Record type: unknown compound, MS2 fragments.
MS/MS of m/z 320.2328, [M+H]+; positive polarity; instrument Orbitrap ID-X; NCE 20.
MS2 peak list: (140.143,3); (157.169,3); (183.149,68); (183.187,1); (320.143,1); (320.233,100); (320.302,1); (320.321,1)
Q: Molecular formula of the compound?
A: C18H29N3O2
Q: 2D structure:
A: CC(C)N1CCC(CNC(=O)NCCOc2ccccc2)CC1
